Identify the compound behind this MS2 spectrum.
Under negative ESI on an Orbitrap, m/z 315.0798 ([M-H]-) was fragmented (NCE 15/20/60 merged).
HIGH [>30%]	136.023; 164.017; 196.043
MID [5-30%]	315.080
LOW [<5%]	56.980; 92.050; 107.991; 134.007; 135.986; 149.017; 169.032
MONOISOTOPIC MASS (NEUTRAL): 316.0882
Give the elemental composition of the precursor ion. C16H15N2O3S-
Note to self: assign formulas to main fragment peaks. 196.043 C9H10NO2S-; 164.017 C8H6NOS-; 136.023 C7H6NS-
Which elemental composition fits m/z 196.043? C9H10NO2S-
Which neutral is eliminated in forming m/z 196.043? C7H5NO
Write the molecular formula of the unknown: C16H16N2O3S
From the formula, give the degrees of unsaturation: 10
Which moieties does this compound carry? ester, methoxy, urea, benzene ring, thiophene
Which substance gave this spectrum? methyl 2-[(phenylcarbamoyl)amino]-5,6-dihydro-4H-cyclopenta[b]thiophene-3-carboxylate
Propose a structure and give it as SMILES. C1CCc2sc(NC(=O)Nc3ccccc3)c(C(=O)OC)c21
